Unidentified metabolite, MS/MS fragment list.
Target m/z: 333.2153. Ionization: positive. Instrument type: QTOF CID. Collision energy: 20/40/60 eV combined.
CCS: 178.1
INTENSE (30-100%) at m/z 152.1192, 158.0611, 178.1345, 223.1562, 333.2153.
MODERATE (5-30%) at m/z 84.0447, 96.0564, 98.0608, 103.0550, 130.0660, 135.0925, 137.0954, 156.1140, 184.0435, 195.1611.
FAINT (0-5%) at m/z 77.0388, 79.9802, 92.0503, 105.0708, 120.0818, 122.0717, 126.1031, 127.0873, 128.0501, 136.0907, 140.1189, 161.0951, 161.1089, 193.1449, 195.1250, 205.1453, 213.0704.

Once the [M+H]+ adduct is accounted for, M = 333.2153 - 1.0073 = 332.2080 Da.
Candidate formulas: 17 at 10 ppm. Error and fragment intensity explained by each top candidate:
C12H25FN8O2 -1.3 ppm, 71%
C15H24N8O +2.2 ppm, 94%
C13H29N6O2P -2.8 ppm, 69%
C14H28N4O5 +6.2 ppm, 54%
C12H28N8OS -8.0 ppm, 74%
Going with C15H24N8O here - most fragments fit it, +2.2 ppm off, RDBE 8.
Product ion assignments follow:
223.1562 C11H19N4O+, loss of C4H6N4
195.1611 C10H19N4+, loss of C5H6N4O
178.1345 C10H16N3+, loss of C5H9N5O
156.1140 C7H14N3O+, loss of C8H11N5
152.1192 C8H14N3+, loss of C7H11N5O
135.0925 C8H11N2+, loss of C7H14N6O
98.0608 C5H8NO+, loss of C10H17N7
96.0564 C4H6N3+, loss of C11H19N5O
84.0447 C4H6NO+, loss of C11H19N7
Likely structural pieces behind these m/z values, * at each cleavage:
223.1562 *CN1CCOC(c2nc(C(C)(C)C)n[nH]2)C1
156.1140 *OC(*)c1nc(C(C)(C)C)n[nH]1
152.1192 *CC(*)c1nc(C(C)(C)C)n[nH]1
98.0608 *CN1CCOC(*)C1
The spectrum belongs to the C15H24N8O compound n1nc(CN2CCOC(c3nc(C(C)(C)C)n[nH]3)C2)n(C2CC2)n1.
